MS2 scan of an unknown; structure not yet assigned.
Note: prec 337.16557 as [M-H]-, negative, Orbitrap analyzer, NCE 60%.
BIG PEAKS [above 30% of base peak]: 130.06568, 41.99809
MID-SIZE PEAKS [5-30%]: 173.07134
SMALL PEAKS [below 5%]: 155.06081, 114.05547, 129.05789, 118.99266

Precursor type [M-H]-; M(neutral) = 337.16557 + 1.0073 = 338.1728 Da.
Entry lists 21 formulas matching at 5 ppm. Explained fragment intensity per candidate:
C12H19FN10O +0.3 ppm, 97%
C14H23ClN8 -1.7 ppm, 71%
C17H21F3N4 +3.0 ppm, 67%
C15H18N10 +3.7 ppm, 67%
C19H22N4O2 -4.2 ppm, 99%
Candidate C19H22N4O2 preferred (-4.2 ppm, RDBE 11); candidates such as C12H19FN10O achieve the same coverage only with more heteroatom kinds.
My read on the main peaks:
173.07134 C10H9N2O-, loss of C9H12N2O
130.06568 C9H8N-, loss of C10H13N3O2
41.99809 CNO-, loss of C18H21N3O; cyanate
Suggested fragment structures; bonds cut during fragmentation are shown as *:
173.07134 *NC(=O)c1cc2cc(C)ccc2[nH]1
130.06568 *c1cc2cc(C)ccc2[nH]1
So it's Cc1ccc2[nH]c(C(=O)NC3CCCc4c3cnn4CCO)cc2c1, which fits C19H22N4O2.
